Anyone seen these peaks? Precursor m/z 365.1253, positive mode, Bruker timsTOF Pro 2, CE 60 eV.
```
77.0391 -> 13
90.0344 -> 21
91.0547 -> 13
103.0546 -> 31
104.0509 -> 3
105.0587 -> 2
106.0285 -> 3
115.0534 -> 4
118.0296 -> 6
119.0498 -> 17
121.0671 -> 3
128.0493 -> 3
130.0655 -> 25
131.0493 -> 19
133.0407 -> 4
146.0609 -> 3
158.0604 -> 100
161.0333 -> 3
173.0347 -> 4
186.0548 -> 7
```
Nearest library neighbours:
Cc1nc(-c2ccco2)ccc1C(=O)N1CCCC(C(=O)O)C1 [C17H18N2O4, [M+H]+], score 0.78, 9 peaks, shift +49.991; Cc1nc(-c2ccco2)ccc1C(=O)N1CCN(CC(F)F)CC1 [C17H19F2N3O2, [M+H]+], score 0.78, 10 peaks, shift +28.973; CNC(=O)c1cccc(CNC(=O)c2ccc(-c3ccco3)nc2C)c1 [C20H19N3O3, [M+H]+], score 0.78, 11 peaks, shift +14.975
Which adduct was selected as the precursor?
[M+H]+
Which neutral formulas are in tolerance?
C15H25Cl2F3O2 (-1.0 ppm), C19H16N4O4 (+2.4 ppm), C13H23F3O6S (+3.5 ppm), C9H22F2N6O3S2 (+4.8 ppm), C13H20F4O7 (+9.6 ppm); 111 CHNOPSFCl formulas within 10 ppm
What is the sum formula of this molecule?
C19H16N4O4
Hallmark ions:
91.0547 = benzyl/tropylium; 77.0391 = phenyl
Degrees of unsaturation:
14
Identify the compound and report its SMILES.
o1nc(-c2ccc3c(c2)CCO3)cc1C(=O)Nc1cccc(NC(N)=O)c1
